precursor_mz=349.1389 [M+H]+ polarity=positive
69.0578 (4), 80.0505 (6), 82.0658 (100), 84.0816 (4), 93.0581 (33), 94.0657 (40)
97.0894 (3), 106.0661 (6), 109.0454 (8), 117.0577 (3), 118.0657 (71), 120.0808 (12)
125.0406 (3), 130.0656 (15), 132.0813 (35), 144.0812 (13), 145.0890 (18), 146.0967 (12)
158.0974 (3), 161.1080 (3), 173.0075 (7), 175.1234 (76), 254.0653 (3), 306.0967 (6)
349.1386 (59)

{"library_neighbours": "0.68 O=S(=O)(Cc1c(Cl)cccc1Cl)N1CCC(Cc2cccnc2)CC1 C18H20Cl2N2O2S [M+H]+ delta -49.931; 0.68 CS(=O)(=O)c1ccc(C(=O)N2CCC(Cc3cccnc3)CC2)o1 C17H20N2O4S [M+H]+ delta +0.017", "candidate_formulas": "C18H21FN2O2S (+2.4 ppm), C12H24Cl2F2N4O (+6.0 ppm), C12H26ClFN2O4S (+8.7 ppm), C18H18F2N2O3 (+8.8 ppm); 83 CHNOPSFCl formulas within 10 ppm", "formula": "C18H21FN2O2S", "fragments": "175.1234 C11H15N2+; 132.0813 C9H10N+; 82.0658 C5H8N+", "diagnostic_ions": "109.0454 = fluorobenzyl; 84.0816 = tetrahydropyridinium (piperidine type)", "rdbe": "9", "smiles": "Cc1cccc(S(=O)(=O)N2CCC(Cc3cccnc3)CC2)c1F", "instrument": "Bruker timsTOF Pro 2", "collision_energy": "40 eV", "ccs": "176.7"}
